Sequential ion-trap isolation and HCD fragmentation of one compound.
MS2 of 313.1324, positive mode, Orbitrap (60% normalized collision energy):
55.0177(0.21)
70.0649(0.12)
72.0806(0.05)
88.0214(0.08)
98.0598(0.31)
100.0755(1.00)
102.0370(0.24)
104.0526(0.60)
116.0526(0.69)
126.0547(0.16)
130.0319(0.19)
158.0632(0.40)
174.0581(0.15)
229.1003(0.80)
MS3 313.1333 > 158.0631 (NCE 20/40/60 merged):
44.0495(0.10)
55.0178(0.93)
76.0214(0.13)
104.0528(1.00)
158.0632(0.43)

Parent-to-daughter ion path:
C13H21N4O3S+ -(C6H9N3O2)-> C7H12NOS+
What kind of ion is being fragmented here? [M+H]+. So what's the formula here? C13H20N4O3S. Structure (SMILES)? Cc1nnc(CN2CCOC(C(=O)N3CCSCC3)C2)o1.
